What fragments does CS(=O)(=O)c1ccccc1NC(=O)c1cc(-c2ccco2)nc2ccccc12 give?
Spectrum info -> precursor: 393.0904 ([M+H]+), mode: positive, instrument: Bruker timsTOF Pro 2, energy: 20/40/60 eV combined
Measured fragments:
166.0657 = 8% C12H8N+ / 167.0735 = 28% /
194.0609 = 6% C13H8NO+ / 195.0686 = 80% /
222.0551 = 3% C14H8NO2+ / 256.0998 = 6% /
257.1063 = 5% / 285.1026 = 36% C19H13N2O+ /
313.0968 = 18% C20H13N2O2+ / 314.1029 = 11% /
393.0910 = 100% C21H17N2O4S+
Collision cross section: 191.3
